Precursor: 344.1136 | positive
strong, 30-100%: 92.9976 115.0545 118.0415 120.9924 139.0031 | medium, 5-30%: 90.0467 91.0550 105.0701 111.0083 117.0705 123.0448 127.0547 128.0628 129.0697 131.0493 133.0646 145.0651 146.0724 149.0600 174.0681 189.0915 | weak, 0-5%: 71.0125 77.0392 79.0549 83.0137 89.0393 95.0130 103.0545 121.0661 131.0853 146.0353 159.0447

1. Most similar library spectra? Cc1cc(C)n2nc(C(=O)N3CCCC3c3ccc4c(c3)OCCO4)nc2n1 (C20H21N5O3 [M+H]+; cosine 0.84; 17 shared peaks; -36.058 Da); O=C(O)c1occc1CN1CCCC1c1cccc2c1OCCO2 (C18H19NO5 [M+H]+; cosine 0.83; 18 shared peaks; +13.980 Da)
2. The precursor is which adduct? [M+H]+
3. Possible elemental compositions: C14H13F4N5O (+2.0 ppm), C18H17NO6 (+2.1 ppm), C14H21F4NS2 (+3.4 ppm), C12H18N5O5P (+5.2 ppm), C15H22Cl2F3N (-5.3 ppm); 72 CHNOPSFCl formulas within 10 ppm
4. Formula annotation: C18H17NO6
5. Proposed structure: O=C(O)c1coc(C(=O)N2CCCC2c2ccc3c(c2)OCCO3)c1
6. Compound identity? 5-[2-(2,3-dihydro-1,4-benzodioxin-6-yl)pyrrolidine-1-carbonyl]furan-3-carboxylic acid
7. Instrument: Bruker timsTOF Pro 2
8. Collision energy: 60 eV
9. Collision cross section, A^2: 179.4
